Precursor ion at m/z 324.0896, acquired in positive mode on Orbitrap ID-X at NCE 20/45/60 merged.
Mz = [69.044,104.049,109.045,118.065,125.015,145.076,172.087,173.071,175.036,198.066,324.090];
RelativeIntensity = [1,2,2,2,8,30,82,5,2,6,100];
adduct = [M+H]+
neutral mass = 323.0825
precursor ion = C18H15ClN3O+
fragments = 198.066 C11H8N3O+, 172.087 C10H10N3+, 125.015 C7H6Cl+
diagnostic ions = 125.015 = chlorobenzyl
formula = C18H14ClN3O
rdbe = 13
groups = amide, benzene ring, pyrimidine, aryl chloride
smiles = O=C(Cc1ccc(Cl)cc1)Nc1cnc(-c2ccccc2)nc1
